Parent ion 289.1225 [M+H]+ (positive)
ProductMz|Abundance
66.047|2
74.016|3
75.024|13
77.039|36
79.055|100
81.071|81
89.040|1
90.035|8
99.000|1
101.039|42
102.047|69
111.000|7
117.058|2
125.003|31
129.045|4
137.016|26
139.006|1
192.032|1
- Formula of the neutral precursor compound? C15H17ClN4
- Formula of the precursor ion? C15H18ClN4+
- Which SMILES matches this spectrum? Clc1ccc(-n2ncc(CNC3CCC4CC43)n2)cc1
- Instrument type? Bruker timsTOF Pro 2
- Which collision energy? 60 eV
- Collision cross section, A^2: 175.6
